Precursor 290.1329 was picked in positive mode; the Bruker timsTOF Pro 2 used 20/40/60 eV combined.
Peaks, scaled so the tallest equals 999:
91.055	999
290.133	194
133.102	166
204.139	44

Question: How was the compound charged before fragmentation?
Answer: [M+H]+
Question: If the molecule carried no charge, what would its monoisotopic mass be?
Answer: 289.1249
Question: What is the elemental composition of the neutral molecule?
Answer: C15H19N3OS
Question: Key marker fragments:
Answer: 91.055 = benzyl/tropylium
Question: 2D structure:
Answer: C(c1ccccc1)C(CC)N(CC)C(=O)c1cnns1
